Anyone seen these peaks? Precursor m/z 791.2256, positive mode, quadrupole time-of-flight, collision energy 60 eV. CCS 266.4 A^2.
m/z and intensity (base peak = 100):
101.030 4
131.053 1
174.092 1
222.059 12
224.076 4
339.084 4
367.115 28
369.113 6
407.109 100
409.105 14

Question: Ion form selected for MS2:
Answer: [2M+Na]+
Question: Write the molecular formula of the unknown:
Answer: C17H24N2O4S2
Question: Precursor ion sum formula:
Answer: C34H48N4NaO8S4+
Question: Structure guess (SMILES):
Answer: CC(=O)N1CCCc2ccc(S(=O)(=O)N3CCSCC3CCO)cc21
